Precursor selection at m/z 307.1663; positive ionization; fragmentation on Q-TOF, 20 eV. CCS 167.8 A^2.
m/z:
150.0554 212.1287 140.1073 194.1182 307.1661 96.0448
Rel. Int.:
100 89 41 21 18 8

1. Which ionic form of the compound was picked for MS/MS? [M+H]+
2. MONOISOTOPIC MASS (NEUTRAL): 306.1580
3. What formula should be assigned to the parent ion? C16H23N2O4+
4. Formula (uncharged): C16H22N2O4
5. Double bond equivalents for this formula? 7
6. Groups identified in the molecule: carboxylic acid, amide, pyridine, piperidine
7. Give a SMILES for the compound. O=C(O)CCC1CCCCN1C(=O)CCn1ccccc1=O
8. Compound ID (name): 3-{1-[3-(2-oxo-1,2-dihydropyridin-1-yl)propanoyl]piperidin-2-yl}propanoic acid
